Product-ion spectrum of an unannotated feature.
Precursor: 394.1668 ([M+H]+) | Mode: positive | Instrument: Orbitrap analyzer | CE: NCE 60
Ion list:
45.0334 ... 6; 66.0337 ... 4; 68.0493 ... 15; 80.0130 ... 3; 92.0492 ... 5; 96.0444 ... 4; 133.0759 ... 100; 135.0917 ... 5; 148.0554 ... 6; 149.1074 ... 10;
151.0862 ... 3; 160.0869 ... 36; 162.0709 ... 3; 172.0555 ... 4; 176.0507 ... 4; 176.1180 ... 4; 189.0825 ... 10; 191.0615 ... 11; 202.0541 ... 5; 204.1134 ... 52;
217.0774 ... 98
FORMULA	C21H20FN5O2
SMILES	Cc1cc(C(=O)NCCn2nc(-c3ccc(F)cc3)ccc2=O)nc(C2CC2)n1
